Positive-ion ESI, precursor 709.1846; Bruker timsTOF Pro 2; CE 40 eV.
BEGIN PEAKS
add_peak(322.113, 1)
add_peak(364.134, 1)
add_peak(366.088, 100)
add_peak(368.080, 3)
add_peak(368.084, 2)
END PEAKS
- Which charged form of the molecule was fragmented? [2M+Na]+
- Formula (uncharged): C17H17N3O3S
- Main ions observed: 366.088 C17H17N3NaO3S+
